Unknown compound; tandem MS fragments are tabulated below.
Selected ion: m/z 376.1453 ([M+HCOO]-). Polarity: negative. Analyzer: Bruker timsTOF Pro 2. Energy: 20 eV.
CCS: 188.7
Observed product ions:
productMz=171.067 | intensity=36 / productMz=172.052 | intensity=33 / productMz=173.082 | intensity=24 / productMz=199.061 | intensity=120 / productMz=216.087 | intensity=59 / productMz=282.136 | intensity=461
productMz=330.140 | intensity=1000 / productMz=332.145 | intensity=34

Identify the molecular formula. C16H21N5OS
Can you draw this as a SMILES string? CSC1CCCC1NC(=O)NCc1cccc(-n2cncn2)c1
Molecule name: 3-[2-(methylsulfanyl)cyclopentyl]-1-{[3-(1H-1,2,4-triazol-1-yl)phenyl]methyl}urea
